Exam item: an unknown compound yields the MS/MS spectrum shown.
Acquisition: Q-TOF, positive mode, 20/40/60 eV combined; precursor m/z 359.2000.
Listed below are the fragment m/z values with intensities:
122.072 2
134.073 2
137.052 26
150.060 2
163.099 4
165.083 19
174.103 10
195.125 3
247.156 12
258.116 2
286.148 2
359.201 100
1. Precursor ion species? [M+H]+
2. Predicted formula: C18H23FN6O
3. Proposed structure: Cc1nc(C(=O)N(C)C)nc(N2CCC(Nc3ncccc3F)C2)c1C
4. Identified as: 4-[(3R)-3-[(3-fluoropyridin-2-yl)amino]pyrrolidin-1-yl]-N,N,5,6-tetramethylpyrimidine-2-carboxamide
